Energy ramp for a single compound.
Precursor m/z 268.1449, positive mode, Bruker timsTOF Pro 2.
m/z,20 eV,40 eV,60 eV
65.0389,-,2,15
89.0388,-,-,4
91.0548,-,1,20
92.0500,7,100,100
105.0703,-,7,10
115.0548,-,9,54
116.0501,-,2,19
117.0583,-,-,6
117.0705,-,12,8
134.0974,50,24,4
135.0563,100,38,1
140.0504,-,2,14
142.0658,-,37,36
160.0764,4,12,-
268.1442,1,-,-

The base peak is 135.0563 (C7H7N2O+) when the collision energy is low and 92.0500 (C6H6N+) when it is high.
{"adduct": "[M+H]+", "fragments": "160.0764 C10H10NO+; 142.0658 C10H8N+; 140.0504 C10H6N+; 135.0563 C7H7N2O+; 134.0974 C9H12N+; 117.0705 C9H9+; 116.0501 C8H6N+; 115.0548 C9H7+", "formula": "C16H17N3O", "name": "N-[(pyridin-2-yl)methyl]-1,2,3,4-tetrahydroisoquinoline-2-carboxamide", "smiles": "O=C(NCc1ccccn1)N1CCc2ccccc2C1"}
